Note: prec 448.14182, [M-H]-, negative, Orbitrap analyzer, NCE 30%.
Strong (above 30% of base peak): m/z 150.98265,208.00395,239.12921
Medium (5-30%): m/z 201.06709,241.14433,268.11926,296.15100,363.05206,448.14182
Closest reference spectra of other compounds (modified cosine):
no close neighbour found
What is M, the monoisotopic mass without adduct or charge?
449.1497
Which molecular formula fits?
C21H22F3N5OS
Anyone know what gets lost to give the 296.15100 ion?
C5H3F3S
Resolved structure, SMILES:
O=C(c1ccc(C(F)(F)F)s1)N1CCC2(C1)Nc1cccnc1N=C2NC1CCCC1
